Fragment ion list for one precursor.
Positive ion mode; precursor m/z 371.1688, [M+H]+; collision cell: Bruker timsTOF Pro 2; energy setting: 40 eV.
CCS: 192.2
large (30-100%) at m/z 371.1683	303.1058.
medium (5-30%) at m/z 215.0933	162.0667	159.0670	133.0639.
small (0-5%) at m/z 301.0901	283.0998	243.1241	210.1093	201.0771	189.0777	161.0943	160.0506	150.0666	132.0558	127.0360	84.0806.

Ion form [M+H]+; neutral M computed as 371.1688 - 1.0073 = 370.1615.
Mass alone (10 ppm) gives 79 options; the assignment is C20H20F2N4O, error +2.7 ppm, RDBE 12.
Fragment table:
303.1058 C15H13F2N4O+, loss of C5H8
215.0933 C11H11N4O+, loss of C9H10F2
201.0771 C10H9N4O+, loss of C10H12F2
189.0777 C9H9N4O+, loss of C11H12F2
162.0667 C8H8N3O+, loss of C12H13F2N
160.0506 C8H6N3O+, loss of C12H15F2N
159.0670 C8H7N4+, loss of C12H14F2O
127.0360 C7H5F2+, loss of C13H16N4O
84.0806 C5H10N+, loss of C15H11F2N3O
Putative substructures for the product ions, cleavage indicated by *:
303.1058 *N(Cc1cc(F)ccc1F)C(=O)c1cnc2c(c1)ncn2C
189.0777 *CN(*)C(=O)c1cnc2c(c1)ncn2C
162.0667 *C(=O)c1cnc2c(c1)ncn2C
160.0506 *C(=O)c1cnc2c(c1)ncn2C
Structure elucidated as Cn1cnc2cc(C(=O)N(Cc3cc(F)ccc3F)C3CCCC3)cnc21; its formula is C20H20F2N4O.
